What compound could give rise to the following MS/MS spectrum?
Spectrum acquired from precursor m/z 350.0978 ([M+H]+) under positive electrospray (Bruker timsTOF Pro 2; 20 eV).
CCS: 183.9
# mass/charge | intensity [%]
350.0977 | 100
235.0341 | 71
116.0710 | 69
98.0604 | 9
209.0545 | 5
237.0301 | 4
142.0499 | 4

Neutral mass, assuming [M+H]+: 350.0978 - 1.0073 = 349.0905 Da.
Considering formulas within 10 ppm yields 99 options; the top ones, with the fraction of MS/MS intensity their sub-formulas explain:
C14H21FNO4PS -2.2 ppm, 100%
C16H16FN3O3S +2.5 ppm, 97%
C12H15F3N5O2P -2.9 ppm, 100%
C14H18F2NO5P +4.2 ppm, 100%
In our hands C16H16FN3O3S and C12H15F3N5O2P covered the product ions equally; we went with C16H16FN3O3S (+2.5 ppm, RDBE 10).
Peak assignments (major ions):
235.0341 C11H8FN2OS+, loss of C5H9NO2
209.0545 C10H10FN2S+, loss of C6H7NO3
142.0499 C6H8NO3+, loss of C10H9FN2S
116.0710 C5H10NO2+, loss of C11H7FN2OS
98.0604 C5H8NO+, loss of C11H9FN2O2S
The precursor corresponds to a C16H16FN3O3S species with structure O=C(O)C1CCN(C(=O)Nc2ncc(Cc3ccccc3F)s2)C1.
